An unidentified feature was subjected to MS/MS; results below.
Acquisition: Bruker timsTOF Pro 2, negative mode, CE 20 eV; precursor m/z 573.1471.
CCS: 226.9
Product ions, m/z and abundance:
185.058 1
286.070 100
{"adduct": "[2M-H]-", "formula": "C13H12F3NO3", "groups": "carboxylic acid, lactam, benzene ring, trifluoromethyl", "smiles": "CN1C(=O)CC(C(=O)O)C1c1ccc(C(F)(F)F)cc1"}
